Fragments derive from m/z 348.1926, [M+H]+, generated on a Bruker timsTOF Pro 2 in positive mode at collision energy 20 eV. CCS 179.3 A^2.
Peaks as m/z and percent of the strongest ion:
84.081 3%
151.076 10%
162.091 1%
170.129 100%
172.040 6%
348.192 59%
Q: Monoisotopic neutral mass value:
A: 347.1845
Q: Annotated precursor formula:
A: C18H26N3O4+
Q: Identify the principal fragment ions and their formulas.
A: 172.040 C10H6NO2+, 170.129 C8H16N3O+, 151.076 C9H11O2+
Q: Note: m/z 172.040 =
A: C10H6NO2+
Q: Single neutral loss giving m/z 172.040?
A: C8H20N2O2
Q: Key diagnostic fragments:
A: 84.081 = tetrahydropyridinium (piperidine type)
Q: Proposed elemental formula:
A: C18H25N3O4
Q: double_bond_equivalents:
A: 8
Q: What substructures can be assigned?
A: amide, methoxy, urea, benzene ring, piperidine
Q: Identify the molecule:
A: 1-{1-[2-(2,4-dimethoxyphenyl)acetyl]piperidin-3-yl}imidazolidin-2-one
Q: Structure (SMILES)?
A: COc1ccc(CC(=O)N2CCCC(N3CCNC3=O)C2)c(OC)c1
